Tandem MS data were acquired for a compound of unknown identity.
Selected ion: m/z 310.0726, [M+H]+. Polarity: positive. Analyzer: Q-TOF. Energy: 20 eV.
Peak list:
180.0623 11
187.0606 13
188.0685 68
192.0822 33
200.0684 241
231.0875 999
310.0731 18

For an [M+H]+ ion, the uncharged species has mass 310.0726 - 1.0073 = 309.0653 Da.
58 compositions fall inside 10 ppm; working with C12H14F3NO3S (+2.2 ppm; RDBE 5).
Top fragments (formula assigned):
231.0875 C11H12F3NO+, loss of CH3O2S
200.0684 C10H9F3N+, loss of C2H6O3S
192.0822 C11H11FNO+, loss of CH4F2O2S
188.0685 C9H9F3N+, loss of C3H6O3S
Pretty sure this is CS(=O)(=O)N1CCOC(c2ccccc2C(F)(F)F)C1 - formula checks out as C12H14F3NO3S.
